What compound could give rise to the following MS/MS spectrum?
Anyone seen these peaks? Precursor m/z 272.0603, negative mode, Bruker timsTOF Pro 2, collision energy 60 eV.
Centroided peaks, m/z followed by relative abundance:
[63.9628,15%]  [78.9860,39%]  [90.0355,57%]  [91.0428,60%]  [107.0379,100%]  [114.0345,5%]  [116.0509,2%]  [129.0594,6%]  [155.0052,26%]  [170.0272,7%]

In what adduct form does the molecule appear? [M-H]-. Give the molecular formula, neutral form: C11H15NO5S. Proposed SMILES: CC(O)(CNc1ccccc1S(C)(=O)=O)C(=O)O.
